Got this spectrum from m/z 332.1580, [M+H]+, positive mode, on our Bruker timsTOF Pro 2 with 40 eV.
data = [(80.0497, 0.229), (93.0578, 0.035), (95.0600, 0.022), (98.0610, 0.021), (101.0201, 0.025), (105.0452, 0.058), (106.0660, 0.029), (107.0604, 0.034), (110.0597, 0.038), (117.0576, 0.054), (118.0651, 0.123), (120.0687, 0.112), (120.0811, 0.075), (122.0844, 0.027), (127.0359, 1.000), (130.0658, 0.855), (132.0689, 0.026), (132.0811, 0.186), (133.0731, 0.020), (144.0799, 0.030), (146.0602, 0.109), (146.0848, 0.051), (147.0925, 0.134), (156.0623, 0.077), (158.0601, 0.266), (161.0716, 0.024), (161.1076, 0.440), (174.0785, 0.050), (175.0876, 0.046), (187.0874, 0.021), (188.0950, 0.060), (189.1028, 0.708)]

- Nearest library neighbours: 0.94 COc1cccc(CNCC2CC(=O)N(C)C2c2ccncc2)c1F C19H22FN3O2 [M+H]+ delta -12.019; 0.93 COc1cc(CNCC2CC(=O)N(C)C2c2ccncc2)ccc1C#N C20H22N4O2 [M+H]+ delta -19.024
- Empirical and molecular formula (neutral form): C18H19F2N3O
- Which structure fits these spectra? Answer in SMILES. Fc1cccc(CNCC2CC(=O)N(C)C2c2ccncc2)c1F
